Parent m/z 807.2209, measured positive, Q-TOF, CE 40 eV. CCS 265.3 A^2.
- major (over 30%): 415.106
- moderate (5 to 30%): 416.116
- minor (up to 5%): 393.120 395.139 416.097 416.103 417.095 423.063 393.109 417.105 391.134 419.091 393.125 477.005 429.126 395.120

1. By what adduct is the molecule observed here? [2M+Na]+
2. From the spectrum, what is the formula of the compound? C17H20N4O5S
3. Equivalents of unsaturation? 10
